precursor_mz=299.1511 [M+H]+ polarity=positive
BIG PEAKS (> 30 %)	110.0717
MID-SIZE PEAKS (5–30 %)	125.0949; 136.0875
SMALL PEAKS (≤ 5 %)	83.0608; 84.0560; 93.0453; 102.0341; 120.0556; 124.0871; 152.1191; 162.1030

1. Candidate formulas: C14H23N2O3P (-2.7 ppm), C16H18N4O2 (+2.8 ppm), C12H26O6S (-4.0 ppm), C16H26OS2 (+4.4 ppm); 28 CHNOPSFCl formulas within 10 ppm
2. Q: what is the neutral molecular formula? C16H18N4O2
3. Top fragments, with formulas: 162.1030 C9H12N3+; 136.0875 C7H10N3+; 110.0717 C5H8N3+; 102.0341 C7H4N+; 84.0560 C3H6N3+
4. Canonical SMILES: CC(Oc1ccc(C#N)cc1)C(=O)Nc1cc(C(C)C)n[nH]1
5. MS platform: Bruker timsTOF Pro 2
6. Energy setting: 60 eV
7. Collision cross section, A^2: 183.6
